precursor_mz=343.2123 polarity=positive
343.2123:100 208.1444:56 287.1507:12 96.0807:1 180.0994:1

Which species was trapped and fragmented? [M+H]+
Molecular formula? C19H26N4O2
Give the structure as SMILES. C(C)(C)c1nnc(C2CCN(CC(=O)NCc3ccccc3)CC2)o1
Instrument: Orbitrap ID-X
Which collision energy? 20% (normalized)
